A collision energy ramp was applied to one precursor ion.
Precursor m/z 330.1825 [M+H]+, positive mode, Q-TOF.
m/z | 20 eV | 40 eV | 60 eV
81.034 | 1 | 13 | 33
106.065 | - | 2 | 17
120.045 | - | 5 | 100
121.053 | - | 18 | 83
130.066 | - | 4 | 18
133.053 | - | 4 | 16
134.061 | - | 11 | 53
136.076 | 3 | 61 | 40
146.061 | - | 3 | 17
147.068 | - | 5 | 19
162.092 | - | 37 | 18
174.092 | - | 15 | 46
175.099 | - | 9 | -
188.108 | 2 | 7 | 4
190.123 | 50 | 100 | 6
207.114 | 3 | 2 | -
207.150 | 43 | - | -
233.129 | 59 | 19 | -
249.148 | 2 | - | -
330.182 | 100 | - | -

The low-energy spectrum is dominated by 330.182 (C18H24N3O3+), the high-energy spectrum by 120.045 (C7H6NO+).
Q: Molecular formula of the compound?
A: C18H23N3O3
Q: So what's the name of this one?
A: 3-[(furan-2-yl)methyl]-1-[1-(2-methoxyphenyl)piperidin-4-yl]urea
Q: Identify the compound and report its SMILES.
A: COc1ccccc1N1CCC(NC(=O)NCc2ccco2)CC1
